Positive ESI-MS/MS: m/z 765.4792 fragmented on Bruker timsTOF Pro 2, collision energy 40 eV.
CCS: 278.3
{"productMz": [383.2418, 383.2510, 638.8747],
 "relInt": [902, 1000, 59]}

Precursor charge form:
[2M+H]+
Formula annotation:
C22H30N4O2
Which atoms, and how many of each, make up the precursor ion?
C44H61N8O4+
